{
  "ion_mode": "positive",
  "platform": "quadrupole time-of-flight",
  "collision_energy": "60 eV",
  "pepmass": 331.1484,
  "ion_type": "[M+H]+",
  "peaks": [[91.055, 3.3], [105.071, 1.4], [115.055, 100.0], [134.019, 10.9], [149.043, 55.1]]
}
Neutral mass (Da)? 330.1402. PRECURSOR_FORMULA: C18H23N2O2S+. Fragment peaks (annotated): 149.043 C9H9S+, 134.019 C8H6S+, 115.055 C9H7+, 91.055 C7H7+. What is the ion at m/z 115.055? C9H7+. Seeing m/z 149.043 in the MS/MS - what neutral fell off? C9H14N2O2. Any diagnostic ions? 91.055 = benzyl/tropylium. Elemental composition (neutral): C18H22N2O2S. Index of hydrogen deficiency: 9. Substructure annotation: amide; nitrile; thioether; benzene ring. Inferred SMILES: N#CCCN(C(=O)C1SCCc2ccccc21)C1CCOCC1.
